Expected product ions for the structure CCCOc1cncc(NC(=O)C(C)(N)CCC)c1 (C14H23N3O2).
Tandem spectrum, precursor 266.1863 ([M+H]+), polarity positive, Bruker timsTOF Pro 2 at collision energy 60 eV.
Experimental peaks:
137.035 / 100.0% = C6H5N2O2+, 111.056 / 99.6% = C5H7N2O+, 94.030 / 28.2% = C5H4NO+, 149.071 / 22.0% = C8H9N2O+, 86.098 / 17.9% = C5H12N+, 81.046 / 12.8% = C4H5N2+, 82.030 / 8.7% = C4H4NO+, 109.040 / 8.4% = C5H5N2O+
CCS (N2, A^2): 173.5
